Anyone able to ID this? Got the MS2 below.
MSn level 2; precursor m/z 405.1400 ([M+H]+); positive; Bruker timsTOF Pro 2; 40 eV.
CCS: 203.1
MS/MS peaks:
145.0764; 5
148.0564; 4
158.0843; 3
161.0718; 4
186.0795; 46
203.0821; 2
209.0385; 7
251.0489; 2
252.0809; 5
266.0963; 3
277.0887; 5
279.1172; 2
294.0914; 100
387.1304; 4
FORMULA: C19H21FN4O3S
SMILES: CN(C)S(=O)(=O)c1ccc2c(c1)nc(CCC(=O)Nc1ccc(F)cc1)n2C
